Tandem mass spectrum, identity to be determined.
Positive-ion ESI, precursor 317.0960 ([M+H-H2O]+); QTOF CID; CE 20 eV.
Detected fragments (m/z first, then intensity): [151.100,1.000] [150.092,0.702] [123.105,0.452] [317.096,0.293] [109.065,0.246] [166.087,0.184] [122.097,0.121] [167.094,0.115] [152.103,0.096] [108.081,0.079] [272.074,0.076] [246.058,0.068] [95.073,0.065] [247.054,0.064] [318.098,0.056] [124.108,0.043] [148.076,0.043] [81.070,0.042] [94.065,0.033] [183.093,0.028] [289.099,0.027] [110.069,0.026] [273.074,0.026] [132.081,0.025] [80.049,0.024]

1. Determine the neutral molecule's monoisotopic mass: 334.0987
2. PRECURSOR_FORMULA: C16H17N2O3S+
3. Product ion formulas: 167.094 C9H13NO2+, 166.087 C9H12NO2+, 151.100 C9H13NO+, 150.092 C9H12NO+, 123.105 C8H13N+, 122.097 C8H12N+, 109.065 C7H9O+, 108.081 C7H10N+
4. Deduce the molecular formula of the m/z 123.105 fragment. C8H13N+
5. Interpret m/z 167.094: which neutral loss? C7H4NOS
6. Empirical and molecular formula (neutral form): C16H18N2O4S
7. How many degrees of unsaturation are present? 9
8. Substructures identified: carboxylic acid, nitrile, sulfonamide, benzene ring, piperidine
9. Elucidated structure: N#Cc1ccccc1S(=O)(=O)N1CCC(C2(C(=O)O)CC2)CC1
10. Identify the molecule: 1-[1-(2-cyanobenzenesulfonyl)piperidin-4-yl]cyclopropane-1-carboxylic acid
